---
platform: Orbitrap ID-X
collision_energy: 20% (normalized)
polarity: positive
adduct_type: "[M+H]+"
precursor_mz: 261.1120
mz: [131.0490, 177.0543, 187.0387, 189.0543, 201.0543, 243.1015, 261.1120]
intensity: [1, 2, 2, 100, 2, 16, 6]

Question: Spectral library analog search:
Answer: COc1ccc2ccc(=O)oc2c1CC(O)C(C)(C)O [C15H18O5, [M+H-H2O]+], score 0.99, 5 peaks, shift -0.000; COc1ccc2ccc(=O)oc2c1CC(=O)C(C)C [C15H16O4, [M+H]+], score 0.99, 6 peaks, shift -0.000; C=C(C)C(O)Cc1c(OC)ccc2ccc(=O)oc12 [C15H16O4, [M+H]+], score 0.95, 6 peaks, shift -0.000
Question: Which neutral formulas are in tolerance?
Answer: C15H16O4 (-0.5 ppm), C7H18ClFN4O3 (-1.6 ppm), C8H16N6O2S (-3.2 ppm), C16H17FS (+4.7 ppm); 11 CHNOPSFCl formulas within 5 ppm
Question: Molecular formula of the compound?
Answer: C15H16O4
Question: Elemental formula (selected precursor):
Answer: C15H17O4+
Question: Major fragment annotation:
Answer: 243.1015 C15H15O3+, 189.0543 C11H9O3+
Question: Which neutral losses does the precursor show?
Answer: H2O (water) to 243.1015
Question: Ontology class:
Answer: Phenylpropanoids and polyketides > Coumarins and derivatives
Question: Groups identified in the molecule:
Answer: methoxy, benzene ring, epoxide
Question: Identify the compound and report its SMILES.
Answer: COc1ccc2ccc(=O)oc2c1CC1OC1(C)C
Question: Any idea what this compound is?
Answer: Meranzin
Question: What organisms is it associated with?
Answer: Murraya gleniei, Murraya paniculata, Murraya exotica, Citrus wilsonii, among others
